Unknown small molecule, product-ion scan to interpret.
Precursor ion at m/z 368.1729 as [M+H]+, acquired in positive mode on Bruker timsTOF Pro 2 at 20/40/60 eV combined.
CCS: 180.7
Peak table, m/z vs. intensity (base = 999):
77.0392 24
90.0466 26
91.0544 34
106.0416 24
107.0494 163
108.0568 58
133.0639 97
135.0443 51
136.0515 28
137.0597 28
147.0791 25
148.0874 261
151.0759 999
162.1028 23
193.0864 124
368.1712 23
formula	C19H21N5O3
groups	amide; methoxy; benzene ring
smiles	COc1ccc(CCC(=O)Nc2cc(-n3cnnn3)ccc2C)cc1OC
